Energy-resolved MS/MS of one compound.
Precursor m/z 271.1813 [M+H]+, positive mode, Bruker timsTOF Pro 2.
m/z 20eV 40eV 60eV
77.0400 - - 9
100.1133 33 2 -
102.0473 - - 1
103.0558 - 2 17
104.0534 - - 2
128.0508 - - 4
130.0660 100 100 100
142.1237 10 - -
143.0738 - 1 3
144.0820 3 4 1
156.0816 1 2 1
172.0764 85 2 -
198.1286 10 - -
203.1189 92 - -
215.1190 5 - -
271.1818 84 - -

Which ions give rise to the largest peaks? 203.1189 C12H15N2O+, 172.0764 C11H10NO+, 130.0660 C9H8N+, 100.1133 C6H14N+. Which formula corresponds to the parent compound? C17H22N2O. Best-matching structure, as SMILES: CC(C1CC1)N(C)C(=O)CCc1ccc2[nH]ccc2c1.
